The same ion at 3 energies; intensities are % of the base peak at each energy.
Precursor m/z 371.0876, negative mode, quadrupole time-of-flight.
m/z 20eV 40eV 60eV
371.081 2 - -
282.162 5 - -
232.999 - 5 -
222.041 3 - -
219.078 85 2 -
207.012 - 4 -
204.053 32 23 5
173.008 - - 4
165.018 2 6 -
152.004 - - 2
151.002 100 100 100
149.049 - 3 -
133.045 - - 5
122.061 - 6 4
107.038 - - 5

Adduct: [M-H]-
Formula: C19H17FN2O3S
Smiles: Fc1cccc2sc(C(=O)N(C)CC(=O)Nc3cccc(OC)c3)cc12
